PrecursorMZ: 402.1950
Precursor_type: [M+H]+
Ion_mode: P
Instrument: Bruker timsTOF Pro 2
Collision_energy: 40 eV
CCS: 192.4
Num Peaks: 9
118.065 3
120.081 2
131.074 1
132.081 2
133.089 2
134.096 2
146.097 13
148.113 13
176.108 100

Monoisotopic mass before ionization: 401.1870. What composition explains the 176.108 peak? C11H14NO+. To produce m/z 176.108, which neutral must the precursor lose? C11H15ClN2O. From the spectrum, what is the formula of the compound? C22H28ClN3O2. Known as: N-[(2-chlorophenyl)methyl]-3-[methyl({[2-(morpholin-4-yl)phenyl]methyl})amino]propanamide. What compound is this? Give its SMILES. CN(CCC(=O)NCc1ccccc1Cl)Cc1ccccc1N1CCOCC1.
